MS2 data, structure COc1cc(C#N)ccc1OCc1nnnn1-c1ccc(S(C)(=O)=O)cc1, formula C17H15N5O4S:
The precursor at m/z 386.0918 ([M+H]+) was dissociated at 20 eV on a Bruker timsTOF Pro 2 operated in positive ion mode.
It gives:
tall [30-100%] at m/z 162.0558 / 147.0323.
medium [5-30%] at m/z 386.0922 / 131.0611 / 209.0385 / 343.0761 / 150.0555 / 264.0896.
short [0-5%] at m/z 146.0244 / 132.0456 / 238.0513 / 326.0651.
